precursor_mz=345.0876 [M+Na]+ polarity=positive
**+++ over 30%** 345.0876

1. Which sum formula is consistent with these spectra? C15H18N2O4S
2. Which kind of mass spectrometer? Orbitrap ID-X
3. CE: NCE 20
